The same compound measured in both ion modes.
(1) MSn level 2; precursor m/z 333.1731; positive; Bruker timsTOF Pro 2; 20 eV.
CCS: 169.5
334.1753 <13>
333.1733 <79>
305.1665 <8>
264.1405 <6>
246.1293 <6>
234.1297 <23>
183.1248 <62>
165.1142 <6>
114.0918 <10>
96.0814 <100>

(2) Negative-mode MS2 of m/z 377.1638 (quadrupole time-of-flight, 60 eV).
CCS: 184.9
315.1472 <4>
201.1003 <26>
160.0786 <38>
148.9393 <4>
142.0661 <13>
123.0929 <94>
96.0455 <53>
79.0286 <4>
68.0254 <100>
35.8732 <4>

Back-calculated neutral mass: 332.1658 from 333.1731 as [M+H]+; 332.1656 from 377.1638 as [M+HCOO]-.
Q: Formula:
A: C17H21FN4O2
Q: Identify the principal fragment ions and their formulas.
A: from the [M+HCOO]- precursor, 142.0661 C10H8N-, 96.0455 C5H6NO-, 79.0286 C4H3N2-, 68.0254 C2H2N3-
Q: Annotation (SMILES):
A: O=C(CCc1ccc(F)cc1)N1CCCC(O)(Cn2ccnn2)C1
Q: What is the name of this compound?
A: 3-(4-fluorophenyl)-1-{3-hydroxy-3-[(1H-1,2,3-triazol-1-yl)methyl]piperidin-1-yl}propan-1-one
